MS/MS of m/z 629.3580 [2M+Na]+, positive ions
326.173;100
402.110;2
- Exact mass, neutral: 303.1834
- What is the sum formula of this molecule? C18H25NO3
- MS2 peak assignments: 326.173 C18H25NNaO3+
- MS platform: Bruker timsTOF Pro 2
- Collision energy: stepped 20/40/60 eV
- CCS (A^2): 259.5
